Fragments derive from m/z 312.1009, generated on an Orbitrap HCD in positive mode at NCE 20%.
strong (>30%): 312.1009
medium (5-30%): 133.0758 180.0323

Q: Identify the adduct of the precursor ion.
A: [M+H]+
Q: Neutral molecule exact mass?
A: 311.0938
Q: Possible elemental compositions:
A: C12H19ClFNO5 (+0.1 ppm), C11H19F2N3OS2 (-0.4 ppm), C16H14ClN5 (-0.5 ppm), C14H18FN3S2 (+3.2 ppm), C13H20ClF2NOS (+4.5 ppm); 23 CHNOPSFCl formulas within 5 ppm
Q: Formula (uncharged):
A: C16H14ClN5
Q: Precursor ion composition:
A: C16H15ClN5+
Q: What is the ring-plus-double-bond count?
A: 12
Q: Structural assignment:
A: Clc1ccc2ncnc(N3C4CCC3c3cn[nH]c3C4)c2c1
